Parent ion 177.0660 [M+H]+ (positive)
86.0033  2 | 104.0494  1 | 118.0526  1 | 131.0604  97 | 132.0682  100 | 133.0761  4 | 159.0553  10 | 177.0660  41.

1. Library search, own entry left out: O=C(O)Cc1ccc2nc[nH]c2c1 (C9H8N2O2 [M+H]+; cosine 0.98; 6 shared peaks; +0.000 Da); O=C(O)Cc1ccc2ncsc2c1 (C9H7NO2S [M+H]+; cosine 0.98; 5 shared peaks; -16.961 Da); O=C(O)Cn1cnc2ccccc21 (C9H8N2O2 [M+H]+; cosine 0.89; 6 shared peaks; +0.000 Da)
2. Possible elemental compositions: C9H8N2O2 (+0.8 ppm)
3. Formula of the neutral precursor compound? C9H8N2O2
4. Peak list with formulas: 159.0553 C9H7N2O+, 133.0761 C8H9N2+, 132.0682 C8H8N2+, 131.0604 C8H7N2+
5. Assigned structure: O=C(O)Cc1c[nH]c2cnccc12
6. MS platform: Orbitrap ID-X
7. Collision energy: NCE 45%
